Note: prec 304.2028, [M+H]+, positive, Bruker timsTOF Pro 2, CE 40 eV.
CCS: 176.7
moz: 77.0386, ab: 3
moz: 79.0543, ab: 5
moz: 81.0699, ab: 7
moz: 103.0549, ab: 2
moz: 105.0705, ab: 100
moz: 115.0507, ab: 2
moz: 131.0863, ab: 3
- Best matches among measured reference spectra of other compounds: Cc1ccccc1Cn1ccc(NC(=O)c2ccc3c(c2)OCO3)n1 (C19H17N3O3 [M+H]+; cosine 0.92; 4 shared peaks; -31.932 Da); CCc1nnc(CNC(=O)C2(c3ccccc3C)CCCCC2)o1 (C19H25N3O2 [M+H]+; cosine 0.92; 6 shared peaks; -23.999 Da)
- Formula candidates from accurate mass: C15H30NO3P (-2.7 ppm), C17H25N3O2 (+2.8 ppm), C14H26F5N (-10.0 ppm); 11 CHNOPSFCl formulas within 10 ppm
- So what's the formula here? C17H25N3O2
- Formula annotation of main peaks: 105.0705 C8H9+, 81.0699 C6H9+, 79.0543 C6H7+
- Inferred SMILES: Cc1cccc(C2(CNC(C)C(=O)NC(N)=O)CCCC2)c1
